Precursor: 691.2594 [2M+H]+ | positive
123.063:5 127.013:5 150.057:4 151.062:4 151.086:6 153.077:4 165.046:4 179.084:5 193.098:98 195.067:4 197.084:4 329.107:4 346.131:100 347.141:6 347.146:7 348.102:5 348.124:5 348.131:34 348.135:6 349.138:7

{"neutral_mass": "345.1244", "formula": "C18H20ClN3O2", "precursor_ion": "C36H41Cl2N6O4+", "fragments": "197.084 C10H14ClN2+; 165.046 C10H10Cl+; 151.086 C8H11N2O+; 150.057 C8H8NO2+", "rdbe": "10", "name": "2-(3-chlorophenyl)-1-(2-cyclopropyl-4-methyl-1,3-oxazole-5-carbonyl)piperazine", "smiles": "Cc1nc(C2CC2)oc1C(=O)N1CCNCC1c1cccc(Cl)c1", "instrument": "Bruker timsTOF Pro 2", "collision_energy": "60 eV"}
